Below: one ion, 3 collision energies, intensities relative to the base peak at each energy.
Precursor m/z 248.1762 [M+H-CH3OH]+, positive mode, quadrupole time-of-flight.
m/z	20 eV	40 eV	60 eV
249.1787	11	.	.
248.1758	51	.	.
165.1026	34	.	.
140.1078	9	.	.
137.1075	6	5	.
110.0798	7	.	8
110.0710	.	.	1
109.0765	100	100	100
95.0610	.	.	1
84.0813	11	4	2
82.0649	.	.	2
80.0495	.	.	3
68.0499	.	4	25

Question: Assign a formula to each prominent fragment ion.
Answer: 165.1026 C9H13N2O+, 109.0765 C6H9N2+, 84.0813 C5H10N+, 68.0499 C4H6N+
Question: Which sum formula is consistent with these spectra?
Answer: C15H25N3O2
Question: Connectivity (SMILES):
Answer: n1[nH]c(C)c(CC(C)C(=O)NCC2(OC)CCC2)c1C
Question: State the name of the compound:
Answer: 3-(3,5-dimethyl-1H-pyrazol-4-yl)-N-[(1-methoxycyclobutyl)methyl]-2-methylpropanamide
